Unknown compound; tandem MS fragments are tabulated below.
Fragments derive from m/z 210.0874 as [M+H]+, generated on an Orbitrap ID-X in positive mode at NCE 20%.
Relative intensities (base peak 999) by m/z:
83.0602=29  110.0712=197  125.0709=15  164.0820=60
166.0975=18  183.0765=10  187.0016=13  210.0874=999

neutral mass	209.0800
precursor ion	C9H12N3O3+
fragments	164.0820 C8H10N3O+; 110.0712 C5H8N3+
formula	C9H11N3O3
groups	carboxylic acid, lactam, pyrazole
smiles	Cn1cc(N2CC(C(=O)O)CC2=O)cn1
name	1-(1-methyl-1H-pyrazol-4-yl)-5-oxopyrrolidine-3-carboxylic acid
